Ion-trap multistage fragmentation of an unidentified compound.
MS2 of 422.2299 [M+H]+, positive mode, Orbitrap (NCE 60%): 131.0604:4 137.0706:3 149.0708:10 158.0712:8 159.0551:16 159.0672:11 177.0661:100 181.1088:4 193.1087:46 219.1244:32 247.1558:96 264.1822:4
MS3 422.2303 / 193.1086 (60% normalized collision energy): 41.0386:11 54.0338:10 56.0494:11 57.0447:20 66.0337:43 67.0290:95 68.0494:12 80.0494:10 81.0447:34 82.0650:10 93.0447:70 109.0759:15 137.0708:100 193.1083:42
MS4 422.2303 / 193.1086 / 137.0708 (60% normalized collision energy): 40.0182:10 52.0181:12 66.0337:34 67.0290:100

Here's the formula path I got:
C22H28N7O2+, minus C13H15N3O gives C9H13N4O+, minus C2H4N2 gives C7H9N2O+
{"formula": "C22H27N7O2", "smiles": "Cc1nc2c(C(=O)NC3CCCN(c4cc(N5CCOCC5)ncn4)C3)cccc2[nH]1"}
